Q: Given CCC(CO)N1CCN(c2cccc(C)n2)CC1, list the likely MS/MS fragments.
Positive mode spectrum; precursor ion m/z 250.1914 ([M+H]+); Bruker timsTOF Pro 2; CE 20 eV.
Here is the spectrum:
250.1921/53 (C14H24N3O+); 163.1234/3 (C10H15N2+); 161.1082/13 (C10H13N2+); 142.1234/2 (C8H16NO+); 135.0927/100 (C8H11N2+); 116.1079/11 (C6H14NO+)
